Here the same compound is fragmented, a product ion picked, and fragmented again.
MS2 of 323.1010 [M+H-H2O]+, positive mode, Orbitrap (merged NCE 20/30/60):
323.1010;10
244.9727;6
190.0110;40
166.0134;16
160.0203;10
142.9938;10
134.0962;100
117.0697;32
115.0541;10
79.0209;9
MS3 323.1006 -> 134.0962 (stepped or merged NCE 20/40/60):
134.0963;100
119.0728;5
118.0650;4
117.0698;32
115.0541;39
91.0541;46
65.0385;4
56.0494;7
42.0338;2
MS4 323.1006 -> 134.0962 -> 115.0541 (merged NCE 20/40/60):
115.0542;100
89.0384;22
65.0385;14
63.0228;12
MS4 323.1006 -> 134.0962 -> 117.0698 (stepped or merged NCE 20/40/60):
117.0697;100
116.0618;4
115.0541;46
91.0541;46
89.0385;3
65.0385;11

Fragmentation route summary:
C16H14F3N2O2+ -(C7H2F3NO2)-> C9H12N+ -(H5N)-> C9H7+
C16H14F3N2O2+ -(C7H2F3NO2)-> C9H12N+ -(H3N)-> C9H9+
Formula	C16H15F3N2O3
Smiles	CC(O)(CNC(=O)c1c[nH]c(=O)c(C(F)(F)F)c1)c1ccccc1
